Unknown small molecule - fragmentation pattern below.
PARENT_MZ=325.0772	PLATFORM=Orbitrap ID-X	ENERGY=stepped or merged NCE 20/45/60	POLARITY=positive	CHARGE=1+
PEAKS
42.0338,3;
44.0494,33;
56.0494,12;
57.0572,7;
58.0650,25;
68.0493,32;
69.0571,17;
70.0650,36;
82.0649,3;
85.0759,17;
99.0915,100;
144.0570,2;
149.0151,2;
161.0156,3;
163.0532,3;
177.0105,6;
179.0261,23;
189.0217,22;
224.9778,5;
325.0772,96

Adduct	[M+H]+
Neutral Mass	324.0699
Precursor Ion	C15H18ClN2O2S+
Formula	C15H17ClN2O2S
Groups	secondary amine; sulfonamide; benzene ring; aryl chloride
Smiles	O=S(=O)(c1cccc2c(Cl)cccc12)N1CCCNCC1
Name	ML-9 free base
